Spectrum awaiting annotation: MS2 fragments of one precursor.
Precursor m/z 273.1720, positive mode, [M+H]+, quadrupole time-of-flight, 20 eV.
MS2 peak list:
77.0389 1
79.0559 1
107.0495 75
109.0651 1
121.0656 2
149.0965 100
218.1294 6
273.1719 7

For [M+H]+ the neutral molecule weighs 273.1720 - 1.0073 = 272.1647.
11 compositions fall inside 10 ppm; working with C15H20N4O (+3.7 ppm; RDBE 8).
Given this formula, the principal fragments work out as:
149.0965 C10H13O+, loss of C5H8N4
107.0495 C7H7O+, loss of C8H14N4
Suggested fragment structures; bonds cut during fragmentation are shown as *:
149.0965 *Cc1ccccc1OC(C)C
107.0495 *Cc1ccccc1O*
Answer: C15H20N4O, c1(OC(C)C)ccccc1CN1CC(n2ccnn2)C1
